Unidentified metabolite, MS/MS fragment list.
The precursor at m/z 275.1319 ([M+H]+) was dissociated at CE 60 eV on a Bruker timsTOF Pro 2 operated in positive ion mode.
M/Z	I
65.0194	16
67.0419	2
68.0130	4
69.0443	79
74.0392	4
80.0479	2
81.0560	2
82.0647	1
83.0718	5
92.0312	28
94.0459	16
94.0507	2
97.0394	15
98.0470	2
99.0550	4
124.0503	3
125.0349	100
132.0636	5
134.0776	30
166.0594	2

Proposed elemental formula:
C11H16F2N4O2
Putative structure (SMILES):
C(F)(F)CN1CCC(NC(=O)c2cn(C)c(=O)[nH]2)C1
